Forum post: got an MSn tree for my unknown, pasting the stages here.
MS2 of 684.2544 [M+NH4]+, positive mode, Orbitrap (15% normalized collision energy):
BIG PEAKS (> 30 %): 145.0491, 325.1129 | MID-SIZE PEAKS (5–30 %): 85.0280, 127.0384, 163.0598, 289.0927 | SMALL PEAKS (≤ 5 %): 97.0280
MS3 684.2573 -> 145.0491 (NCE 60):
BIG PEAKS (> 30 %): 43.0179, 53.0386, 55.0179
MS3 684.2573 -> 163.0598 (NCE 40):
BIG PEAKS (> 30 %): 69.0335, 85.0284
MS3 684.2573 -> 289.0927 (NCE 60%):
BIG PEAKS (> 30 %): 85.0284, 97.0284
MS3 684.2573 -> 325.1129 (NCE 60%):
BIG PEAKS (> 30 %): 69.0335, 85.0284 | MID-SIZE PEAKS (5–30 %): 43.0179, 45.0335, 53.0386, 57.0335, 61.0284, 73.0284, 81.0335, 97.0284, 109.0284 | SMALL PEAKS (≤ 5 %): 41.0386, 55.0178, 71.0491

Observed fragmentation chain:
C24H46NO21+ -(C18H37NO17)-> C6H9O4+
C24H46NO21+ -(C18H35NO16)-> C6H11O5+
C24H46NO21+ -(C12H29NO13)-> C12H17O8+
C24H46NO21+ -(C12H25NO11)-> C12H21O10+
FORMULA: C24H42O21
CLASS: Organic oxygen compounds > Organooxygen compounds > Carbohydrates and carbohydrate conjugates
NP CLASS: Carbohydrates > Saccharides > Polysaccharides
SMILES: OCC1OC(OCC2OC(OCC3OC(OCC4OC(O)C(O)C(O)C4O)C(O)C(O)C3O)C(O)C(O)C2O)C(O)C(O)C1O
NAME: Isomaltotetraose
REPORTED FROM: Lentinula edodes
